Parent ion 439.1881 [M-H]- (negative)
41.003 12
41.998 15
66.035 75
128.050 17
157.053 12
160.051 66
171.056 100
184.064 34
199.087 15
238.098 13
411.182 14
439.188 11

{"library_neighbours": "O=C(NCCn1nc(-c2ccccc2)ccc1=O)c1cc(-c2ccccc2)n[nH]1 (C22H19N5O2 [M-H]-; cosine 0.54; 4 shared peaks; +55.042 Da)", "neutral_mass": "440.1961", "candidate_formulas": "C19H31F3N2O4S (-0.7 ppm), C25H24N6O2 (-1.6 ppm), C16H29F5N2O6 (+1.8 ppm), C27H33ClOS (+3.0 ppm), C25H29FN2O2S (+4.5 ppm); 87 CHNOPSFCl formulas within 5 ppm", "formula": "C25H24N6O2", "fragments": "171.056 C10H7N2O-, 160.051 C8H6N3O-, 66.035 C4H4N-", "diagnostic_ions": "41.998 = cyanate", "rdbe": "17", "smiles": "COc1ccc2[nH]cc(CCNC(=O)c3nnn(Cc4ccccc4)c3-n3cccc3)c2c1", "instrument": "Orbitrap ID-X, MSn scans merged into one pseudo-MS2", "collision_energy": "merged NCE 20/30/40/60"}
